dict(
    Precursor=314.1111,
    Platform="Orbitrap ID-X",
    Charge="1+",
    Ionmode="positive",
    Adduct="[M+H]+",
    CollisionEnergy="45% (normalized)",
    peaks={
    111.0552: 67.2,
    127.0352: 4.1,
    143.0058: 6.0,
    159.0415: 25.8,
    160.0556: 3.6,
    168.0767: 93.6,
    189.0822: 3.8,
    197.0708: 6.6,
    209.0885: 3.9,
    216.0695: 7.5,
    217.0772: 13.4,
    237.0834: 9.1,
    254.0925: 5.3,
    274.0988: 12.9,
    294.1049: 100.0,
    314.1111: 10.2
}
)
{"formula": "C14H14F3N3O2", "smiles": "Cn1c(NCc2cccc(C(F)(F)F)c2)cc(=O)n(C)c1=O"}
